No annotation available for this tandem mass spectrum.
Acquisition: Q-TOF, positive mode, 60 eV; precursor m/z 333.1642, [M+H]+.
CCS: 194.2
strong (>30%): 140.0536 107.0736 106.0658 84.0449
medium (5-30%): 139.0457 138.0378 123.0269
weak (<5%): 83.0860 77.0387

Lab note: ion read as [M+H]+, so M = 333.1642 - 1.0073 = 332.1569 Da.
Formula: C18H24N2O2S, +3.2 ppm, RDBE 8 (one of 51 candidates at 10 ppm).
Annotated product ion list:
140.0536 C7H10NS+, loss of C11H15NO2
139.0457 C7H9NS+, loss of C11H16NO2
107.0736 C7H9N+, loss of C11H16NO2S
106.0658 C7H8N+, loss of C11H17NO2S
84.0449 C4H6NO+, loss of C14H19NOS
The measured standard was (2R)-N-[4-(cyclohexylsulfanyl)-2-methylphenyl]-5-oxopyrrolidine-2-carboxamide (C18H24N2O2S), SMILES O=C1CCC(C(=O)Nc2ccc(SC3CCCCC3)cc2C)N1.
